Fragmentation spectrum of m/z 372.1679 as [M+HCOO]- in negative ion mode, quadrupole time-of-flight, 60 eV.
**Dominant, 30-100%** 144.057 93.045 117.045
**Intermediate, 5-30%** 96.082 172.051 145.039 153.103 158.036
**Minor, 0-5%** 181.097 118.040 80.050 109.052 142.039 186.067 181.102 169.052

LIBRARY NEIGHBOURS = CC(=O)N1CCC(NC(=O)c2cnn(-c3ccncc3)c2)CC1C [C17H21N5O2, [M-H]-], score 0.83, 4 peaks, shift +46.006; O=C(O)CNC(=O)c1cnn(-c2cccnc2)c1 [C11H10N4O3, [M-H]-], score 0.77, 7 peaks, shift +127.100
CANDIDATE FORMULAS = C17H21N5O2 (+0.5 ppm), C9H26ClN9S (-7.2 ppm), C13H27ClFN3O3 (-8.6 ppm), C9H22FN7O5 (+9.3 ppm); 28 CHNOPSFCl formulas within 10 ppm
FORMULA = C17H21N5O2
PRECURSOR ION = C18H22N5O4-
FRAGMENTS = 181.097 C9H13N2O2-; 172.051 C9H6N3O-; 153.103 C8H13N2O-; 144.057 C8H6N3-; 96.082 C6H10N-
SMILES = CCC1(CC)CNC(=O)C1NC(=O)c1cnn(-c2cccnc2)c1
